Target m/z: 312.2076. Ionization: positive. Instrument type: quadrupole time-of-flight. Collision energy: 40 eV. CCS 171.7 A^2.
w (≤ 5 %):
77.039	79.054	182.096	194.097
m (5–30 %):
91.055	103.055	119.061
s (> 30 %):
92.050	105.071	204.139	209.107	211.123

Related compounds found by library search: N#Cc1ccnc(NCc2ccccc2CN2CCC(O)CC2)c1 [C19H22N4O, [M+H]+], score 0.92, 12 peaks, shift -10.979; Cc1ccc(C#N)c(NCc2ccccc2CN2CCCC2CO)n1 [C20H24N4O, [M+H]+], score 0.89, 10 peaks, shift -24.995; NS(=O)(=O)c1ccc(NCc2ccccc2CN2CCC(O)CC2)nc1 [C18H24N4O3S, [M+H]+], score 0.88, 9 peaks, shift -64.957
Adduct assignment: [M+H]+
Which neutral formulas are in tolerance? C19H25N3O (+1.8 ppm), C16H26FN3O2 (-1.9 ppm), C12H30N3O4P (+9.4 ppm); 16 CHNOPSFCl formulas within 10 ppm
State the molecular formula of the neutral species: C19H25N3O
Exercise: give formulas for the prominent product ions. 211.123 C14H15N2+, 204.139 C13H18NO+, 105.071 C8H9+
Structure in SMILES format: Cc1cccc(NCc2ccccc2CN2CCC(O)CC2)n1
Identify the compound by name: 1-[(2-{[(6-methylpyridin-2-yl)amino]methyl}phenyl)methyl]piperidin-4-ol
